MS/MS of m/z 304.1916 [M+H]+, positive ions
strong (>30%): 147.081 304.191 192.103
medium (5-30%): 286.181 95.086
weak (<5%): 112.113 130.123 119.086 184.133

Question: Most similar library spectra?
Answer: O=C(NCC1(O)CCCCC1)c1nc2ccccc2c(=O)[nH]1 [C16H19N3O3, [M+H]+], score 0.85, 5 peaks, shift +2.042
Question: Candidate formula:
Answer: C18H25NO3
Question: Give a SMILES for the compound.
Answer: Cc1ccc2c(c1)CCC(C(=O)NC1CCCC(CO)C1)O2
Question: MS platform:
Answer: Bruker timsTOF Pro 2
Question: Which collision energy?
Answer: 20 eV
Question: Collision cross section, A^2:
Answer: 175.9
